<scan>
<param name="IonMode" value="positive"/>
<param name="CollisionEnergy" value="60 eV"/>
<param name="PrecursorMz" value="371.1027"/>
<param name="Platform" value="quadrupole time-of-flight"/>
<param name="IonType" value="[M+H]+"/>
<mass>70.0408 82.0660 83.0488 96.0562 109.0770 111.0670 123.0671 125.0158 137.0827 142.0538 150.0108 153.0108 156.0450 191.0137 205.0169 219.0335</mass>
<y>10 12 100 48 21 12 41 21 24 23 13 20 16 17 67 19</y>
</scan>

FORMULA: C17H15ClN6O2
SMILES: Cc1cc(Cl)cc2cc(-c3noc(C4Cn5cnnc5CN4C)n3)oc12
